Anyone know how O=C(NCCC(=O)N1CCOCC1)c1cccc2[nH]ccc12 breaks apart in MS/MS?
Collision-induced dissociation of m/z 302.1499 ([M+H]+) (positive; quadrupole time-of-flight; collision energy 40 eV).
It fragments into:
ions = [(144.045, 100), (116.050, 38), (89.039, 2)]
Collision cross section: 173.3
